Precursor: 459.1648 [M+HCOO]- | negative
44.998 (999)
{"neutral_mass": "414.1667", "formula": "C22H21F3N4O", "smiles": "n1(C)cc(C(=O)N2CC3CN(c4ccc(C(F)(F)F)cn4)CC3C2)c2ccccc21", "instrument": "Orbitrap ID-X", "collision_energy": "NCE 20%"}
